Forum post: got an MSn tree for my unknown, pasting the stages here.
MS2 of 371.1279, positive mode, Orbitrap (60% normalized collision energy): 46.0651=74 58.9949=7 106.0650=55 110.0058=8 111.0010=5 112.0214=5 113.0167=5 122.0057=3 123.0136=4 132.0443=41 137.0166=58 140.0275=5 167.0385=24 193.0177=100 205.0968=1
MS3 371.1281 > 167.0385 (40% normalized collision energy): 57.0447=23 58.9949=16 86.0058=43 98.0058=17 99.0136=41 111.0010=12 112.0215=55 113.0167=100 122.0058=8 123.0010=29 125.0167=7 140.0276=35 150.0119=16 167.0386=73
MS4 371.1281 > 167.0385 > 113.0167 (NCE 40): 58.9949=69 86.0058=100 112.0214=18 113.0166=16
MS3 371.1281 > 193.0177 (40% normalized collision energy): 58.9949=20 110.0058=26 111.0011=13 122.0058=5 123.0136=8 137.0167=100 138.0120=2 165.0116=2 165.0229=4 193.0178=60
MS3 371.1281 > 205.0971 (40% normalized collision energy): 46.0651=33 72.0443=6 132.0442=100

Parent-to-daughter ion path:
C17H19N6O2S+ -(C11H12N2O2)-> C6H7N4S+ -(C2H2N2)-> C4H5N2S+
C17H19N6O2S+ -(C10H14N2O)-> C7H5N4OS+
C17H19N6O2S+ -(C6H6N4S)-> C11H13N2O2+
Adduct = [M+H]+
Formula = C17H18N6O2S
Smiles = CN(C)C(=O)Cc1ccccc1NC(=O)Nc1cn[nH]c1-c1nccs1
